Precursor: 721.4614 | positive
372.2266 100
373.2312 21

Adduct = [2M+Na]+
Formula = C19H31N3O3
Fragments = 372.2266 C19H31N3NaO3+
Instrument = Bruker timsTOF Pro 2
Collision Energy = stepped 20/40/60 eV
Ccs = 279.9
